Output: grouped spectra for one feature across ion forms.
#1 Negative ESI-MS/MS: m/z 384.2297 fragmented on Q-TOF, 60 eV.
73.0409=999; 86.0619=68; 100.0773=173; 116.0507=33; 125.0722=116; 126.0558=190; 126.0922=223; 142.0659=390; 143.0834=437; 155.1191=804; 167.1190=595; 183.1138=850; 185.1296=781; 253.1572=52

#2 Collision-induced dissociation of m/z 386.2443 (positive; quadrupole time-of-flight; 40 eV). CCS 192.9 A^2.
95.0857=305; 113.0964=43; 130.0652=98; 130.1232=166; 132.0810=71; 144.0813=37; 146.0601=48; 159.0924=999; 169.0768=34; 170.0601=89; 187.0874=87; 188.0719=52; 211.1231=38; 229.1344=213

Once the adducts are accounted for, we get 385.2370 from 384.2297 as [M-H]-; 385.2370 from 386.2443 as [M+H]+.
Formula	C22H31N3O3
Fragments	from the [M+H]+ precursor, 229.1344 C14H17N2O+, 159.0924 C10H11N2+, 130.1232 C7H16NO+, 130.0652 C9H8N+, 95.0857 C7H11+
Smiles	CC(C)C(=O)NC(Cc1c[nH]c2ccccc12)C(=O)NC1CCCC1CCO
